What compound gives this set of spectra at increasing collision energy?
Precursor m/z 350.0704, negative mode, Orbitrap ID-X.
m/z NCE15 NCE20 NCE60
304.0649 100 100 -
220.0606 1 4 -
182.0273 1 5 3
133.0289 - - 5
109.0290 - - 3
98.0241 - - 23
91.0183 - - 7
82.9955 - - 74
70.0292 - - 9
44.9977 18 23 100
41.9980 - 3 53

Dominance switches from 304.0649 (C15H14NO4S-) to 44.9977 (CHO2-) across the collision energy range.
In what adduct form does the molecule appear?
[M+HCOO]-
Label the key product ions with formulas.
304.0649 C15H14NO4S-, 98.0241 C4H4NO2-, 82.9955 C4H3S-, 44.9977 CHO2-, 41.9980 CNO-
What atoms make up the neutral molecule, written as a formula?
C15H15NO4S
Translate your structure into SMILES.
CC(O)(CNC(=O)c1cccs1)c1ccc2c(c1)OCO2
